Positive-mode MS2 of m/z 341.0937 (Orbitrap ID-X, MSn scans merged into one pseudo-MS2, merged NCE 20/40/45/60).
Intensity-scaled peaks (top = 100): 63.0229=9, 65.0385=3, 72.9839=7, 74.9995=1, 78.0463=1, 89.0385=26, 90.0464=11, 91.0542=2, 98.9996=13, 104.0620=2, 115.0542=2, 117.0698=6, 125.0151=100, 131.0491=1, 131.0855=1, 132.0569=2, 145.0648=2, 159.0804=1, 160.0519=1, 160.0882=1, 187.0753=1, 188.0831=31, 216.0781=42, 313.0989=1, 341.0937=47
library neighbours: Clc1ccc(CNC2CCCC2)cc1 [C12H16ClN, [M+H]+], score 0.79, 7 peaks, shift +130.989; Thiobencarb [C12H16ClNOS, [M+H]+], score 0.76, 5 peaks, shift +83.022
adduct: [M+H]+
candidate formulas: C20H17ClO3 (-0.6 ppm), C11H21N2O6PS (+1.9 ppm), C15H14F2N2O5 (-1.9 ppm), C15H18Cl2N4O (+1.9 ppm), C11H10F6N6 (-2.0 ppm); 47 CHNOPSFCl formulas within 5 ppm
formula: C20H17ClO3
fragments: 216.0781 C13H12O3+; 188.0831 C12H12O2+; 125.0151 C7H6Cl+; 90.0464 C7H6+; 89.0385 C7H5+
groups: benzene ring, aryl chloride
name: 3-[(2-chlorobenzyl)oxy]-7,8,9,10-tetrahydro-6H-benzo[c]chromen-6-one
smiles: c1ccc(Cl)c(COc2ccc3c4c(c(=O)oc3c2)CCCC4)c1
